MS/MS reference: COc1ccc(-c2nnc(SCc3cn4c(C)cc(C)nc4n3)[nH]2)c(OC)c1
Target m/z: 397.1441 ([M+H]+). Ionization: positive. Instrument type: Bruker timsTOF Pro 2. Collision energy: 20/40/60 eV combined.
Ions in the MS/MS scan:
[
[107.061 7]
[134.072 18] C7H8N3+
[148.087 6] C8H10N3+
[160.088 100] C9H10N3+
[161.095 51]
[192.060 34] C9H10N3S+
[206.092 6] C10H12N3O2+
[397.145 88] C19H21N6O2S+
]
Ion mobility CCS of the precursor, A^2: 195.5
